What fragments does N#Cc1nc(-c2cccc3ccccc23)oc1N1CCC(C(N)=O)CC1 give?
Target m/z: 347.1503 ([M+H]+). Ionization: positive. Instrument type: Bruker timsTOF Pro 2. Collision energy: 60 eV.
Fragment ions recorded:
mz <- c(127.055, 166.066, 155.050, 139.055, 192.068, 191.061, 193.076, 82.066)
intensity <- c(999, 240, 187, 65, 57, 52, 31, 22)
